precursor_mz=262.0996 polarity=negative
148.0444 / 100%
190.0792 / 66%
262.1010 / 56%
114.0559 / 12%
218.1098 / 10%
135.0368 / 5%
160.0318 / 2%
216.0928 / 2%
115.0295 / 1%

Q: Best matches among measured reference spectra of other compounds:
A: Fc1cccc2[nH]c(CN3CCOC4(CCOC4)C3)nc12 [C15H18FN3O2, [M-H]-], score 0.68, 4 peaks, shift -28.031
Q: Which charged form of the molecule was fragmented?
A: [M-H]-
Q: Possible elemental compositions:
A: C13H14FN3O2 (-0.5 ppm), C14H18NO2P (-2.4 ppm), C8H15ClFN7 (+2.8 ppm), C11H13F4N3 (+8.8 ppm); 17 CHNOPSFCl formulas within 10 ppm
Q: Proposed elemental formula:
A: C13H14FN3O2
Q: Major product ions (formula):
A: 218.1098 C12H13FN3-, 190.0792 C10H9FN3-, 148.0444 C8H5FN2-, 135.0368 C7H4FN2-, 114.0559 C5H8NO2-
Q: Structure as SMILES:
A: [nH]1c(CN2CCCC2C(=O)O)nc2c(F)cccc12
Q: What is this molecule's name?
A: (2R)-1-[(4-fluoro-1H-1,3-benzodiazol-2-yl)methyl]pyrrolidine-2-carboxylic acid
Q: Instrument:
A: Bruker timsTOF Pro 2
Q: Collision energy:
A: stepped 20/40/60 eV
Q: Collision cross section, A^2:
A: 157.7
